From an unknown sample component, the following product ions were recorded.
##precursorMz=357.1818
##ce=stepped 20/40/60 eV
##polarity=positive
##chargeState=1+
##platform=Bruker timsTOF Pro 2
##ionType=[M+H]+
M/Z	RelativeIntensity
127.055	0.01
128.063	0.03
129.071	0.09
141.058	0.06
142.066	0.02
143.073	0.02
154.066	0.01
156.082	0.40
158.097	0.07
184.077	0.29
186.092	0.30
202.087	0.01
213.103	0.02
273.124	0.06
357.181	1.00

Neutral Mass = 356.1736
Precursor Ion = C20H25N2O4+
Fragments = 186.092 C12H12NO+, 184.077 C12H10NO+, 158.097 C11H12N+, 156.082 C11H10N+, 141.058 C10H7N+
Formula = C20H24N2O4
Rdbe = 10
Groups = carboxylic acid; amide; benzene ring; pyridine
Smiles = Cc1ccc2nc(C)c(C(=O)N(CCC(=O)O)C3CCOCC3)cc2c1
